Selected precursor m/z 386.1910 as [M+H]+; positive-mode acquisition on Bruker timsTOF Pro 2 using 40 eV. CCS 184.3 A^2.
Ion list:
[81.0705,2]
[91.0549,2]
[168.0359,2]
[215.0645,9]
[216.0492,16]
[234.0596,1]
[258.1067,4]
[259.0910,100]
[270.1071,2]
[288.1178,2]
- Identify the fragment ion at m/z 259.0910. C14H15N2OS+
- Diagnostic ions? 91.0549 = benzyl/tropylium
- What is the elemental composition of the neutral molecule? C21H27N3O2S
- rdbe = 10
- Report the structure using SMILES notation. O=C(c1csc(CCc2ccccc2)n1)N1CCNCCC12CCOCC2
